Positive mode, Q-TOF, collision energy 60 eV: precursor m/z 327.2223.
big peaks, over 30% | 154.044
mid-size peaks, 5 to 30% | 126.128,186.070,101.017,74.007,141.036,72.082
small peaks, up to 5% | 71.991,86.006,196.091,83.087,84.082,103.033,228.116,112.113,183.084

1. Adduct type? [M+H]+
2. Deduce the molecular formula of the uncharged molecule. C16H30N4OS
3. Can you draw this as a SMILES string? COCCc1nsc(N(CCN2CCCCCC2)C(C)C)n1
